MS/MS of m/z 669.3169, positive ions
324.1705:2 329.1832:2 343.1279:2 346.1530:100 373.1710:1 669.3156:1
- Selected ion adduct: [2M+Na]+
- Formula: C19H21N3O2
- What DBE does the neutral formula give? 11
- MS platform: Bruker timsTOF Pro 2
- CE: 20 eV
- Collision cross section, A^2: 249.8
